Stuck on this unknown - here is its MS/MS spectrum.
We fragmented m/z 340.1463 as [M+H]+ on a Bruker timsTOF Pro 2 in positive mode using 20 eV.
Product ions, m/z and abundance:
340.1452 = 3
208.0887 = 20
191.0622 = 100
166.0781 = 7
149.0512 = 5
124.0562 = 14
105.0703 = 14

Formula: C19H18FN3O2
Smiles: Cc1nc(C(NC(=O)Cc2ccccc2C)c2ccccc2F)no1
